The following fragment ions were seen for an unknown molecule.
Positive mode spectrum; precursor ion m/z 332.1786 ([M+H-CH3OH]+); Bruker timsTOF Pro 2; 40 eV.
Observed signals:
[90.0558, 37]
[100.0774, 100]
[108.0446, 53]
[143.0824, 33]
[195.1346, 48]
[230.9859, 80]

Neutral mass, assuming [M+H-CH3OH]+: 332.1786 + 31.0189 = 363.1975 Da.
Taking C16H27F2N3O4 from the 43 candidates at 10 ppm (+1.6 ppm error, RDBE 4).
Working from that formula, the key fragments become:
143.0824 C6H11N2O2+, loss of C9H13F2NO
108.0446 C6H6NO+, loss of C9H18F2N2O2
100.0774 C5H10NO+, loss of C10H14F2N2O2; methylene-morpholinium
90.0558 C3H8NO2+, loss of C12H16F2N2O
Q: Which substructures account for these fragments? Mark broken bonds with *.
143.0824 *N1CC(C)OC(C(N)=O)C1
100.0774 *C1CN(*)CC(C)O1
90.0558 *CC(O*)C(N)=O
Conclusion: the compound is COC1(CNC(=O)N2CC(C)OC(C(N)=O)C2)CCC(C(F)F)CC1, formula C16H27F2N3O4.
